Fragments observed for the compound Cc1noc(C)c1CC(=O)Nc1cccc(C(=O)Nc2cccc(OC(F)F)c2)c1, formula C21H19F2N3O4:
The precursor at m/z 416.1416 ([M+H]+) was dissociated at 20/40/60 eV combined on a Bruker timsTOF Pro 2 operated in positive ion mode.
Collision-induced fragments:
peak_list = {68.049: (3, "C4H6N+"), 92.050: (3, "C6H6N+"), 110.060: (12, "C6H8NO+"), 118.066: (3, "C8H8N+"), 120.045: (3, "C7H6NO+"), 146.024: (4, "C8H4NO2+"), 146.061: 3, 159.092: 5, 160.076: 2, 257.093: 100, 348.134: (3, "C20H18N3O3+"), 396.136: (4, "C21H19FN3O4+"), 416.142: (4, "C21H20F2N3O4+")}
